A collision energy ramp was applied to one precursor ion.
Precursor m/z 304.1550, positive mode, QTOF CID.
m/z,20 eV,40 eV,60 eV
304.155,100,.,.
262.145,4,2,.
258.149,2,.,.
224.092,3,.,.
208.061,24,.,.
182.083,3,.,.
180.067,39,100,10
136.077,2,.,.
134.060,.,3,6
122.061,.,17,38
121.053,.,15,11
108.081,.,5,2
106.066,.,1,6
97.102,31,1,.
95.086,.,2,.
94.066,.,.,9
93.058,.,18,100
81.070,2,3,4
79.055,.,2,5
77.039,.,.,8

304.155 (C17H22NO4+) dominates at low energy and 93.058 (C6H7N+) at high energy.
Q: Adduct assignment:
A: [M+H]+
Q: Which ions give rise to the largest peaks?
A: 208.061 C10H10NO4+, 180.067 C9H10NO3+, 122.061 C7H8NO+, 121.053 C7H7NO+, 97.102 C7H13+, 93.058 C6H7N+
Q: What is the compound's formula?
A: C17H21NO4
Q: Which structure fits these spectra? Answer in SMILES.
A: Cc1cc(OCC(=O)O)ccc1NC(=O)CC1=CCCCC1
